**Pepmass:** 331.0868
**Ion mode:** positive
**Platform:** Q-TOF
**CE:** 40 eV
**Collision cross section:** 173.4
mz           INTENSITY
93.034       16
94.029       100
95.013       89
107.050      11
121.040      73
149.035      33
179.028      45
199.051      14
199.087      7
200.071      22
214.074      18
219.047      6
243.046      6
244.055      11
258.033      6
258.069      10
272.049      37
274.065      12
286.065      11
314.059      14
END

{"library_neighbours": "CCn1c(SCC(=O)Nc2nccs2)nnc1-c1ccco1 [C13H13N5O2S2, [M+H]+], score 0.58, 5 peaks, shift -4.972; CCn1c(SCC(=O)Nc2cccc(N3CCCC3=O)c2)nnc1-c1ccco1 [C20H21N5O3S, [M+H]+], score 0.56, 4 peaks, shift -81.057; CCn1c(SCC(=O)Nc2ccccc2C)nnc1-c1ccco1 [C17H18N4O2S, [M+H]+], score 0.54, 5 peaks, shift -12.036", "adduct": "[M+H]+", "candidate_formulas": "C10H17F2N2O6P (+0.9 ppm), C15H14N4O3S (+2.6 ppm), C14H19ClN2O3S (-2.9 ppm), C11H22O7S2 (-3.5 ppm), C13H11FN8S (-4.9 ppm); 86 CHNOPSFCl formulas within 10 ppm", "formula": "C15H14N4O3S", "fragments": "314.059 C15H12N3O3S+, 286.065 C14H12N3O2S+, 274.065 C13H12N3O2S+, 272.049 C13H10N3O2S+, 258.069 C13H12N3OS+, 244.055 C12H10N3OS+, 107.050 C7H7O+, 93.034 C6H5O+", "rdbe": "11", "name": "2-{[5-(furan-2-yl)-4-(4-methoxyphenyl)-4H-1,2,4-triazol-3-yl]sulfanyl}acetamide", "smiles": "c1ccc(-c2nnc(SCC(N)=O)n2-c2ccc(OC)cc2)o1"}
